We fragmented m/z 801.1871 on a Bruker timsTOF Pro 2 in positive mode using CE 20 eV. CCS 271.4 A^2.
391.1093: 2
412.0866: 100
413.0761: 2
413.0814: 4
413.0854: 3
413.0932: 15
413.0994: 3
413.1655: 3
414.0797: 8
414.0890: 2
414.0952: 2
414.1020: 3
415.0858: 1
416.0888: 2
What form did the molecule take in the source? [2M+Na]+
Determine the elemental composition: C17H19N5O2S2
